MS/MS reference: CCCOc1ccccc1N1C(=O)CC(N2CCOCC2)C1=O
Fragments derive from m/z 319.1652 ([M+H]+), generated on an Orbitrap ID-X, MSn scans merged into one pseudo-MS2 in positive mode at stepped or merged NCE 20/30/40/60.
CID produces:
{"peakList": [[140.070,1.000],[291.170,0.479],[94.065,0.324],[114.091,0.303],[319.165,0.295],[136.039,0.201],[42.034,0.094],[82.065,0.090]]}
